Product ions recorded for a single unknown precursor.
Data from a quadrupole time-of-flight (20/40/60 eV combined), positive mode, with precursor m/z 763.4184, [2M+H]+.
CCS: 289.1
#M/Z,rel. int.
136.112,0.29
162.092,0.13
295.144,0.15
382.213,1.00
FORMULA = C22H27N3O3
SMILES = c1cc(NC(=O)c2cc(C)n(C3CC3)c2C)c(C)c(C(=O)N2CCOCC2)c1
